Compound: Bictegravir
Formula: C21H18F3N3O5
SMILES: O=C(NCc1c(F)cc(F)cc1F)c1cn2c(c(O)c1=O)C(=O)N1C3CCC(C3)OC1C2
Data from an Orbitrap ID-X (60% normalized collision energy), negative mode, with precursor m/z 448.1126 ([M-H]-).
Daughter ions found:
abundant: 177.0300, 202.0252, 176.0222 | less abundant: 201.0174, 286.0827, 131.0110, 159.0195, 41.9982, 173.0228, 160.9988, 148.0275, 166.0105, 149.0352, 136.0033, 154.0105, 111.0050, 133.0405 | low abundance: 138.0158
